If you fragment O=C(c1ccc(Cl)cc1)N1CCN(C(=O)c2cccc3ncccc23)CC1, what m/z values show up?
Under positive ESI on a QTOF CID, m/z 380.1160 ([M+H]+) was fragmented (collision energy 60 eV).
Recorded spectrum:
strong (>30%): 158.060 130.065 129.058
medium (5-30%): 138.995 111.000 103.055 128.050
CCS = 193.3
